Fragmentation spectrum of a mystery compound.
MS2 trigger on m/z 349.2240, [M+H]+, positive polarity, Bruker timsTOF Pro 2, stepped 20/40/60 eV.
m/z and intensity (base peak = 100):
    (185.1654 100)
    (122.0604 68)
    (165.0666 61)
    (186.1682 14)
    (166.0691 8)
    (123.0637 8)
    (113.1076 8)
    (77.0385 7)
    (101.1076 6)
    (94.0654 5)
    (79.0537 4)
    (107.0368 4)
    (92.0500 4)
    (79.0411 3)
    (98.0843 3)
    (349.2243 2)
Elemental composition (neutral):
C18H28N4O3
What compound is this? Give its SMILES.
COc1cccc(CNC(=O)N2CCN(C3CCOCC3)CC2C)n1
